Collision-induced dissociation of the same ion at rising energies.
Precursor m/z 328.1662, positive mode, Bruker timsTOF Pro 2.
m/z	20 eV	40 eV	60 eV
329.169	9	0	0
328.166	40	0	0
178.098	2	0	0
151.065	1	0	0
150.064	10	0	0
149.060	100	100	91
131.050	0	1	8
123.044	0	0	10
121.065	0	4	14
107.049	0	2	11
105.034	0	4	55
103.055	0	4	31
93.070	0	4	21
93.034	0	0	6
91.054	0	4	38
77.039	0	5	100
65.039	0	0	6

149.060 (C9H9O2+) rules the low-energy spectrum, and 77.039 (C6H5+) rules the high-energy one.
{"adduct": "[M+H]+", "fragments": "149.060 C9H9O2+, 123.044 C7H7O2+, 121.065 C8H9O+, 107.049 C7H7O+, 105.034 C7H5O+, 103.055 C8H7+, 93.070 C7H9+, 91.054 C7H7+", "formula": "C18H21N3O3", "smiles": "CCOc1ncnc2c1CN(Cc1cccc3c1OCCO3)CC2"}
